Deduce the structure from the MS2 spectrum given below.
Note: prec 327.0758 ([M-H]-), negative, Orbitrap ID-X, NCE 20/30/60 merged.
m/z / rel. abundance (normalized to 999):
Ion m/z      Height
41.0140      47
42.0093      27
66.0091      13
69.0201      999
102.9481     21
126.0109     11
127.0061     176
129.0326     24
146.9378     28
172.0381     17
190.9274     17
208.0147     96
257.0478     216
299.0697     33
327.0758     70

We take [M-H]-, so the intact neutral weighs 327.0758 + 1.0073 = 328.0831 Da.
Elemental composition C15H13ClN6O (-2.6 ppm, RDBE 12), picked from 44 formulas within 5 ppm.
Assign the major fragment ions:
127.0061 C5H4ClN2-, loss of C10H8N4O
69.0201 CHN4-, loss of C14H11ClN2O
Bond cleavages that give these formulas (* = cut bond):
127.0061 *Nc1ccc(Cl)cn1
69.0201 *n1cnnn1
Compound: O=C(Nc1ccc(Cl)cn1)C(Cc1ccccc1)n1cnnn1; Formula: C15H13ClN6O
